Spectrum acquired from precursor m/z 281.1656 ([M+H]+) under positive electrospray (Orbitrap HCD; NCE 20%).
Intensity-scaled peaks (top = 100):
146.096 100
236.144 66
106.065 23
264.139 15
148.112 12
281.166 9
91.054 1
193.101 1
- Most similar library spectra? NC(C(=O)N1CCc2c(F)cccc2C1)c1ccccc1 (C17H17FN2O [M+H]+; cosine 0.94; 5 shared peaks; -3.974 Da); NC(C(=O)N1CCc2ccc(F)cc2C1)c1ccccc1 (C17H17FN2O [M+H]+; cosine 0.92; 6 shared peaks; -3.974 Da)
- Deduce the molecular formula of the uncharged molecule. C18H20N2O
- Fragment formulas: 264.139 C18H18NO+; 236.144 C17H18N+; 148.112 C10H14N+; 146.096 C10H12N+; 106.065 C7H8N+
- Which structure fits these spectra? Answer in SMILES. NC(C(=O)N1CCCc2ccccc2C1)c1ccccc1
